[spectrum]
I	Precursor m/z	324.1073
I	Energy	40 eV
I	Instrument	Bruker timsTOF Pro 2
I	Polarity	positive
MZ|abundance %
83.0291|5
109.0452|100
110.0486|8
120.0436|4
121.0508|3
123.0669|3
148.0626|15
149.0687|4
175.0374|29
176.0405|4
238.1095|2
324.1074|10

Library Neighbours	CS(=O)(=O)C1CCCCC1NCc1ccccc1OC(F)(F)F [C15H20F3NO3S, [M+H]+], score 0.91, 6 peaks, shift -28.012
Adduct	[M+H]+
Formula	C14H12F3N5O
Smiles	CN(Cc1ccccc1OC(F)(F)F)c1ncnc2nc[nH]c12
